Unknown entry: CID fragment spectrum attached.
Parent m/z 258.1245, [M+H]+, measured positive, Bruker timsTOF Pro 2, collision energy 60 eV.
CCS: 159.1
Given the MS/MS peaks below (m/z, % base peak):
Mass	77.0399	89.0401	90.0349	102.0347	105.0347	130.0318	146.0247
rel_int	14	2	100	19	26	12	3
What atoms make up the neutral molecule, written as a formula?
C14H15N3O2
Output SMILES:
c1ccc(C(=O)NCC2CC2)c(-c2nnc(C)o2)c1
